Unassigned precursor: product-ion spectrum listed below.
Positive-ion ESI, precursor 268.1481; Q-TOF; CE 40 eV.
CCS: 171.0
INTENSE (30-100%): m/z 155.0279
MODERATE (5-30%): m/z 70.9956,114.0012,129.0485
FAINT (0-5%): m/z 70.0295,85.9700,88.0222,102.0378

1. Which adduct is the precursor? [M+H]+
2. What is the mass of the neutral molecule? 267.1405
3. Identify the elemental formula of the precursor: C13H22N3OS+
4. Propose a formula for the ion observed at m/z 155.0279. C6H7N2OS+
5. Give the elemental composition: C13H21N3OS
6. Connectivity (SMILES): Cc1nc(C)c(NC(=O)NCC2(C)CCCC2)s1
